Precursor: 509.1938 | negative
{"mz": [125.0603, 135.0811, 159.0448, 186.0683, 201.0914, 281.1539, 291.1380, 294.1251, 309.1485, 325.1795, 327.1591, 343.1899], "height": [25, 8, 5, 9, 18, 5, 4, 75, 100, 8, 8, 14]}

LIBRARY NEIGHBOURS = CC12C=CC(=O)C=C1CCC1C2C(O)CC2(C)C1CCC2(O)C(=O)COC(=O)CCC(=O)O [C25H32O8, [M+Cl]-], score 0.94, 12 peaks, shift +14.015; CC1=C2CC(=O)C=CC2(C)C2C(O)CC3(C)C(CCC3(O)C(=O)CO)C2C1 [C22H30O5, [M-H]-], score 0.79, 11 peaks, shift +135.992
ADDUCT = [M+Cl]-
NEUTRAL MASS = 474.2254
CANDIDATE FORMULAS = C26H33F2N2O2P (-0.8 ppm), C20H41ClFN2O3PS (-0.9 ppm), C26H34O8 (-2.0 ppm), C22H45Cl2O2PS (-2.3 ppm); 97 CHNOPSFCl formulas within 5 ppm
FORMULA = C26H34O8
NAME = Methylprednisolone hemisuccinate
SMILES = CC1CC2C(C(O)CC3(C)C2CCC3(O)C(=O)COC(=O)CCC(=O)O)C2(C)C=CC(=O)C=C12
INSTRUMENT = Orbitrap ID-X
COLLISION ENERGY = NCE 60
